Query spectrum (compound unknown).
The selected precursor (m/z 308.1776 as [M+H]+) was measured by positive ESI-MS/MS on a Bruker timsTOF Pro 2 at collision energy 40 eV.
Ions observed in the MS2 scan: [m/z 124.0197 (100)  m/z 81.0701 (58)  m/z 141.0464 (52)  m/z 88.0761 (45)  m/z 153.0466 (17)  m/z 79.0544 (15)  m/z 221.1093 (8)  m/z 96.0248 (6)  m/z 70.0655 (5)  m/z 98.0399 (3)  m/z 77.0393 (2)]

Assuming [M+H]+, subtracting the adduct gives 308.1776 - 1.0073 = 307.1703 Da for the neutral.
Taking C16H22FN3O2 from the 15 candidates at 10 ppm (+2.3 ppm error, RDBE 7).
Peak-by-peak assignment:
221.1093 C12H14FN2O+, loss of morpholine (C4H9NO)
153.0466 C7H6FN2O+, loss of C9H17NO
141.0464 C6H6FN2O+, loss of C10H17NO
124.0197 C6H3FNO+, loss of C10H20N2O
96.0248 C5H3FN+, loss of C11H20N2O2
88.0761 C4H10NO+, loss of C12H13FN2O
81.0701 C6H9+, loss of C10H14FN3O2
79.0544 C6H7+, loss of C10H16FN3O2
70.0655 C4H8N+, loss of C12H15FN2O2
The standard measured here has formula C16H22FN3O2 and structure C1COCCN1C1(CNC(=O)c2ccncc2F)CCCC1.
